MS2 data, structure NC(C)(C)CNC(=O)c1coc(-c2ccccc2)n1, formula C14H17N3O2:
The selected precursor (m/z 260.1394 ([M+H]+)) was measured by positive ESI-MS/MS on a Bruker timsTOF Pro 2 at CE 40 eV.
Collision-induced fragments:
# dominant [over 30%]
116.0498 [C8H6N+]	144.0451 [C9H6NO+]	172.0396 [C10H6NO2+]
# intermediate [5 to 30%]
89.0387
# minor [up to 5%]
105.0335	171.0561 [C10H7N2O+]
Collision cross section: 166.3
